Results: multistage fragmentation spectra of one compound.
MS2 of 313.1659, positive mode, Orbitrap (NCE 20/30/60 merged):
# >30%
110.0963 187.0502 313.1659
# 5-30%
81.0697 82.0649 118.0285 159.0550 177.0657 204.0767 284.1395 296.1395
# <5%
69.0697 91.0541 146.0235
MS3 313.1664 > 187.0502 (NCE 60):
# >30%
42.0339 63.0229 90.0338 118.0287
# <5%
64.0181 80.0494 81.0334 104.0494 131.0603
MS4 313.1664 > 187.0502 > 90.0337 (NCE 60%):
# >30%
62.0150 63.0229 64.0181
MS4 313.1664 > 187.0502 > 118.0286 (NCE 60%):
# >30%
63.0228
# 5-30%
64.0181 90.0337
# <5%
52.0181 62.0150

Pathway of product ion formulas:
C17H21N4O2+ -(C7H14N2)-> C10H7N2O2+ -(C4H3NO2)-> C6H4N+
{"adduct": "[M+H]+", "formula": "C17H20N4O2", "smiles": "Cc1nc2cc(C(=O)NC3CCNC34CCC4)ccc2c(=O)[nH]1"}
